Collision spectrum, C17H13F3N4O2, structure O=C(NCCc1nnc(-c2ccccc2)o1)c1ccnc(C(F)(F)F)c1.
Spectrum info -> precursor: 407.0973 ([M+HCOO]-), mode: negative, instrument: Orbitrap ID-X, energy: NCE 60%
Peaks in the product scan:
#m/z (Th)	RelativeIntensity	ion
41.9981	1.00	CNO-
117.0453	0.26	C7H5N2-
146.0217	0.20	C6H3F3N-
159.0557	0.14	C9H7N2O-
44.9977	0.06
89.0391	0.03
189.0273	0.03
